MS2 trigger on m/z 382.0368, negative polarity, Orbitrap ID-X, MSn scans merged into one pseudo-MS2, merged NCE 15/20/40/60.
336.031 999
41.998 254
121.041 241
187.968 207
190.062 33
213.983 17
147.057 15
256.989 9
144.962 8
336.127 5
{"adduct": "[M+HCOO]-", "neutral_mass": "337.0385", "formula": "C15H13Cl2N3O2", "groups": "amide, benzene ring, pyridine, aryl chloride", "smiles": "O=C(NCCNC(=O)c1ccncc1)c1ccc(Cl)c(Cl)c1", "name": "N-{2-[(3,4-dichlorobenzoyl)amino]ethyl}isonicotinamide"}
